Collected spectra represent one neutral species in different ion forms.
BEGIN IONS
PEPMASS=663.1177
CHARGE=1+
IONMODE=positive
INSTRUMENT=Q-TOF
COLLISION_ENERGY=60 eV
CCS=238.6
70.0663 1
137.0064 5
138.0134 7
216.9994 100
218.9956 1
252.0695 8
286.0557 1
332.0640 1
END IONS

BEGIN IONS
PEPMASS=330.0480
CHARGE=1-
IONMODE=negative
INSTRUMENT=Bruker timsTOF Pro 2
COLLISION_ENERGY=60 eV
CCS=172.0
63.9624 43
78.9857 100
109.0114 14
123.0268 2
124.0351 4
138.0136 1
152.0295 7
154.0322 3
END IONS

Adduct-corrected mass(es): 331.0552 from 663.1177 as [2M+H]+, 331.0553 from 330.0480 as [M-H]-.
1. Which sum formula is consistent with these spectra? C13H17NO5S2
2. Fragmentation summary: from the [M-H]- precursor, 152.0295 C8H8OS-, 109.0114 C6H5S-, 78.9857 CH3O2S-, 63.9624 O2S-
3. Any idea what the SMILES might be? Cc1sc(C(=O)N2CCCC2C(=O)O)cc1CS(C)(=O)=O
